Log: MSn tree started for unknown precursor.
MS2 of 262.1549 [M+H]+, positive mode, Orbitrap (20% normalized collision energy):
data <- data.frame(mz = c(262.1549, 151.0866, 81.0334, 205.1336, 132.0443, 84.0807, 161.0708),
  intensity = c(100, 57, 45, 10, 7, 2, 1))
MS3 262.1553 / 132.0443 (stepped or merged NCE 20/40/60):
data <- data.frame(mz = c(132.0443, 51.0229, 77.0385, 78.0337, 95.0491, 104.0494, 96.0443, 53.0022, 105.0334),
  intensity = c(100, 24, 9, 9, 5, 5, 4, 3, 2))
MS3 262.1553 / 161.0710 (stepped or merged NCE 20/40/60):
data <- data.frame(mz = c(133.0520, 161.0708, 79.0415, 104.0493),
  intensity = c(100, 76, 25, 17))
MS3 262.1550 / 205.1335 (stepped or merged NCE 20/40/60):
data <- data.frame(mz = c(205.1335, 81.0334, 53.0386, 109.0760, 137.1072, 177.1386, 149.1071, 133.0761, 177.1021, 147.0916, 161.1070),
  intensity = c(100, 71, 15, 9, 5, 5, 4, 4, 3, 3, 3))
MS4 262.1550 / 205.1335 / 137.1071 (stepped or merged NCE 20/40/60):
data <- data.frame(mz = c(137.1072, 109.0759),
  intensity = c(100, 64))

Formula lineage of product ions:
C14H20N3O2+, minus C6H14N2O gives C8H6NO+
C14H20N3O2+, minus C5H11NO gives C9H9N2O+
C14H20N3O2+, minus C2H3NO gives C12H17N2O+
What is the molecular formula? C14H19N3O2. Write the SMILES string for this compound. CCn1nc(C)c(C(=O)N(C)Cc2ccoc2)c1C.
